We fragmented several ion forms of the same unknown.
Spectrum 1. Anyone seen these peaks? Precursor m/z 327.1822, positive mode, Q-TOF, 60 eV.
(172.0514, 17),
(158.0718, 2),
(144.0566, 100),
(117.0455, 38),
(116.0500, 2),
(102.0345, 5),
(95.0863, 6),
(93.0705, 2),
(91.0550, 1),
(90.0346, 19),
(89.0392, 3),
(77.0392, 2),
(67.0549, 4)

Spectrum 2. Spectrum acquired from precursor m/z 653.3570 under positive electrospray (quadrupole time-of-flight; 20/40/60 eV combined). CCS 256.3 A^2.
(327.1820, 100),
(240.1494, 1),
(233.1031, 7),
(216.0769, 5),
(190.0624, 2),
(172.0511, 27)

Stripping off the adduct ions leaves 326.1749 from 327.1822 as [M+H]+, 326.1749 from 653.3570 as [2M+H]+.
Question: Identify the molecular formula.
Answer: C18H22N4O2
Question: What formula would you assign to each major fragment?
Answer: from the [M+H]+ precursor, 172.0514 C9H6N3O+; 144.0566 C8H6N3+; 102.0345 C7H4N+; 95.0863 C7H11+; 90.0346 C6H4N+
Question: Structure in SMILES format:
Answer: O=C(c1cccc(-c2ncn[nH]2)c1)N1CCOC2(CCCCC2)C1
